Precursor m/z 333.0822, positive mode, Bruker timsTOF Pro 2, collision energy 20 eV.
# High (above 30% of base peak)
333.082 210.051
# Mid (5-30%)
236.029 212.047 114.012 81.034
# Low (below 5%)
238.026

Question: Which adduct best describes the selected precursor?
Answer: [M+H]+
Question: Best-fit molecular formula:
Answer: C15H13FN4O2S
Question: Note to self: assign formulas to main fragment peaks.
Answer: 236.029 C10H7FN3OS+, 210.051 C9H9FN3S+, 114.012 C3H4N3S+, 81.034 C5H5O+
Question: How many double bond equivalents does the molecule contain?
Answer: 11
Question: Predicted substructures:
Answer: urea, benzene ring, furan, aryl fluoride
Question: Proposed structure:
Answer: c1(CNC(=O)Nc2nnc(Cc3ccc(F)cc3)s2)ccco1
